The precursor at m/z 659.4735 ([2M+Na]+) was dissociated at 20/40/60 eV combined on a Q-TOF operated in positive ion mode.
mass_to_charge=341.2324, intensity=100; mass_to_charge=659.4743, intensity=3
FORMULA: C18H30N4O
